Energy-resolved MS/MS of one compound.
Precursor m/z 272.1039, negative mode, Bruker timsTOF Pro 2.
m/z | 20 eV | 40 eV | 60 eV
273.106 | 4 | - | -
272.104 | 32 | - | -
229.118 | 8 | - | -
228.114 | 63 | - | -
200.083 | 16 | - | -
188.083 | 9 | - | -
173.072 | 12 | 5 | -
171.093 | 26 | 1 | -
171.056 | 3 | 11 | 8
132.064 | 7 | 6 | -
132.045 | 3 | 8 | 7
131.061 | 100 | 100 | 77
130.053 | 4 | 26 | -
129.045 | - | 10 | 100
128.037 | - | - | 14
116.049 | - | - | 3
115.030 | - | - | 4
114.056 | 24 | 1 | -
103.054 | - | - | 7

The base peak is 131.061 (C8H7N2-) when the collision energy is low and 129.045 (C8H5N2-) when it is high.
- Which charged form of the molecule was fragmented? [M-H]-
- Major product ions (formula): 228.114 C13H14N3O-, 200.083 C11H10N3O-, 173.072 C10H9N2O-, 171.056 C10H7N2O-, 131.061 C8H7N2-, 129.045 C8H5N2-, 114.056 C5H8NO2-
- Write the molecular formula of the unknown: C14H15N3O3
- Which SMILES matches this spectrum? O=C(O)CN(C(=O)c1cnn2ccc(C)cc12)C1CC1
